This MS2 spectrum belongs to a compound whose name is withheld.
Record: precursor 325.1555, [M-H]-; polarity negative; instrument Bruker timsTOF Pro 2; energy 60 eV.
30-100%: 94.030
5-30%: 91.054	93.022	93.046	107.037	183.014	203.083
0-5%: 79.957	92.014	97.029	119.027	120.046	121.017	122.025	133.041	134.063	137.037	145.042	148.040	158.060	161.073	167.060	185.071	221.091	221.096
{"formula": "C19H22N2O3", "smiles": "O=C(c1cccnc1O)N1CCC(OCCc2ccccc2)CC1"}
